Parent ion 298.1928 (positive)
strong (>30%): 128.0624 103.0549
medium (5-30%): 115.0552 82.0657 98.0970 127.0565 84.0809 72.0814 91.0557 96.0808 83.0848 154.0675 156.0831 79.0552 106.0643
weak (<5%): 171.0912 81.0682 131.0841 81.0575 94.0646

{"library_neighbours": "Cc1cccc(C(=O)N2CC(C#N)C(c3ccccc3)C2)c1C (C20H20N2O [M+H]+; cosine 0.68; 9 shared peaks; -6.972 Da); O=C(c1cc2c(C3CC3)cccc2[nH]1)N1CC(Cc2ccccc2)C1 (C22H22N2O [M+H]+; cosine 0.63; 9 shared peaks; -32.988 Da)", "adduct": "[M+H]+", "formula": "C18H23N3O", "precursor_ion": "C18H24N3O+", "fragments": "128.0624 C10H8+, 127.0565 C10H7+, 115.0552 C9H7+, 103.0549 C8H7+, 98.0970 C6H12N+, 84.0809 C5H10N+, 82.0657 C5H8N+, 72.0814 C4H10N+", "smiles": "CC1(C)NC(=O)CCC1NC1CC(C#N)(c2ccccc2)C1", "instrument": "Bruker timsTOF Pro 2", "collision_energy": "60 eV", "ccs": "170.6"}
